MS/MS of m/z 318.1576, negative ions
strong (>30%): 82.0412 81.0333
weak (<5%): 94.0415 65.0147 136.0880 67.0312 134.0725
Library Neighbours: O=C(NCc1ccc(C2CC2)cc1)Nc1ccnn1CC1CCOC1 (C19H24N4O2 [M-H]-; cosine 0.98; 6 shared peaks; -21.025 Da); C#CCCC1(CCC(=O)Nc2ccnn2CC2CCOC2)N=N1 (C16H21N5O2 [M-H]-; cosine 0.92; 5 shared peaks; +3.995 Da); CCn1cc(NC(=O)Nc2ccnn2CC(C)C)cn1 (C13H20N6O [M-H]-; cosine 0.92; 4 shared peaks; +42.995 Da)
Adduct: [M-H]-
Formula: C15H21N5O3
Fragments: 94.0415 C4H4N3-, 82.0412 C3H4N3-, 81.0333 C5H5O-
Name: 3-[(3,5-dimethyl-1,2-oxazol-4-yl)methyl]-1-{1-[(oxolan-3-yl)methyl]-1H-pyrazol-5-yl}urea
Smiles: Cc1noc(C)c1CNC(=O)Nc1ccnn1CC1CCOC1
Instrument: Bruker timsTOF Pro 2
Collision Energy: 60 eV
Ccs: 179.7
